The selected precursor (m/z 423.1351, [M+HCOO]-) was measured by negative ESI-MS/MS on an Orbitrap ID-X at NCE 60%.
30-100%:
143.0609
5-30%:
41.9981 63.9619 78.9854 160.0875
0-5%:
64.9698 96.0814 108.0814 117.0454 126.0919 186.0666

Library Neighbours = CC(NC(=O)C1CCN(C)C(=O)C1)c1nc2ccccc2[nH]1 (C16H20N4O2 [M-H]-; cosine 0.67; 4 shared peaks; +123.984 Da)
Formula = C17H22N4O4S
Fragments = 160.0875 C9H10N3-, 78.9854 CH3O2S-, 63.9619 O2S-
Diagnostic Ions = 41.9981 = cyanate
Smiles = C(C)(NC(=O)N1CCOC2(CCS(=O)(=O)C2)C1)c1nc2ccccc2[nH]1
